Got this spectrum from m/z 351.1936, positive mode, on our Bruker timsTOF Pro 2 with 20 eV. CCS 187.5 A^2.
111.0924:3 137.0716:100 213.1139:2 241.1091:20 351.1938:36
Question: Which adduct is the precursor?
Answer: [M+H]+
Question: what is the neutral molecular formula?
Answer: C19H22N6O
Question: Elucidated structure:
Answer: CCc1nn(C)cc1C(=O)N1CCCC1c1nc(-c2ccccc2)n[nH]1
